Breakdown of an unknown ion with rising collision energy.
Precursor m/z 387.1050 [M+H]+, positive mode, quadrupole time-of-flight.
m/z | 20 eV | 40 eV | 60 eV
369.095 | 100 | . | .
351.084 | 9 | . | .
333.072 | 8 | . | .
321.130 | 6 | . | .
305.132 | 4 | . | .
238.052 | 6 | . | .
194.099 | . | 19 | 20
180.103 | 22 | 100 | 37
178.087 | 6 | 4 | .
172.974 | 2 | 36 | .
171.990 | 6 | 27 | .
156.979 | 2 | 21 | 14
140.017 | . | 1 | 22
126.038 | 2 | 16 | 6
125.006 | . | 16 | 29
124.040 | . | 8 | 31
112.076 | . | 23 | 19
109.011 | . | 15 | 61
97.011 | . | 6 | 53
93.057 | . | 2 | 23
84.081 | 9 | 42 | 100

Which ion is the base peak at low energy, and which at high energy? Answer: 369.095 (C16H21N2O4S2+) and 84.081 (C5H10N+), respectively.
Question: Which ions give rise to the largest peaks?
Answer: 369.095 C16H21N2O4S2+; 172.974 C6H5O2S2+; 171.990 C6H6NOS2+; 156.979 C6H5OS2+; 126.038 C6H8NS+; 124.040 C6H6NO2+; 112.076 C6H10NO+; 109.011 C6H5S+
Question: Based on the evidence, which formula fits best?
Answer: C16H22N2O5S2
Question: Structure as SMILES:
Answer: O=C(O)C1CC1C(=O)NCCc1ccc(S(=O)(=O)N2CCCCC2)s1
Question: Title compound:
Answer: rac-(1R,2R)-2-({2-[5-(piperidine-1-sulfonyl)thiophen-2-yl]ethyl}carbamoyl)cyclopropane-1-carboxylic acid
